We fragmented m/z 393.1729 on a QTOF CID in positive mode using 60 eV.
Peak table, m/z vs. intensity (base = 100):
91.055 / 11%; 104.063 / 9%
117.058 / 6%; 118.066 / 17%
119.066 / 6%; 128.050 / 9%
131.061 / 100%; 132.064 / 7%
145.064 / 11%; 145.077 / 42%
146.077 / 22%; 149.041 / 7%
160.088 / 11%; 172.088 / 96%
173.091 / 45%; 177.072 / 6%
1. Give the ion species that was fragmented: [M+H]+
2. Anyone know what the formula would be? C22H21FN4O2
3. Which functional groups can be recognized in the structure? amide, benzene ring, aryl fluoride
4. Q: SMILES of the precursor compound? C(=O)(NC(C)c1ccc(-n2cncn2)cc1)C1CC12CCOc1ccc(F)cc12
